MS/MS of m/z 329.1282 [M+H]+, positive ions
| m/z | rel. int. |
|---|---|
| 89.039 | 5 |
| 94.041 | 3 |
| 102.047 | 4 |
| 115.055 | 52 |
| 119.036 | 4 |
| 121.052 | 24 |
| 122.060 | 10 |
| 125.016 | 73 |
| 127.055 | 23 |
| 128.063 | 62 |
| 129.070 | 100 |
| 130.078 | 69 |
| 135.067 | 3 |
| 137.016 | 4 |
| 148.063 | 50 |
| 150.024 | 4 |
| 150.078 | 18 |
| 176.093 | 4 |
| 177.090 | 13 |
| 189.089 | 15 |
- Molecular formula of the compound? C16H17ClN6
- Any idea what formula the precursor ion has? C16H18ClN6+
- Output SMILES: Cn1ncc2c(N3CCCC3c3ccc(Cl)cc3)nc(N)nc21
- Instrument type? Bruker timsTOF Pro 2
- Energy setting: 60 eV
- Collision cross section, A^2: 177.9
